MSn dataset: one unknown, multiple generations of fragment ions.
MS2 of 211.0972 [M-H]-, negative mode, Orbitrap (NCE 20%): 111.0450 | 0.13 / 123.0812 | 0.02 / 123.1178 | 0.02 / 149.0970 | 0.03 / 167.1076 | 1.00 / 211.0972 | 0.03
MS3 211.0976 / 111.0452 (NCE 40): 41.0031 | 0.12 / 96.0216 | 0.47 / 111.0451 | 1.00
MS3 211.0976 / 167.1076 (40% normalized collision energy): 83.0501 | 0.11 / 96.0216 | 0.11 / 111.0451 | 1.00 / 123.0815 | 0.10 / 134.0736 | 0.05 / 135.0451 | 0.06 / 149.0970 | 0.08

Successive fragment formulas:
C11H15O4-, minus C5H8O2 gives C6H7O2-
C11H15O4-, minus CO2 gives C10H15O2-
- Provide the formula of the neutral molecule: C11H16O4
- Which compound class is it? Fatty acids and conjugates
- Putative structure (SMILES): CC(=CC(=O)O)C=C(C)CC(C)C(=O)O
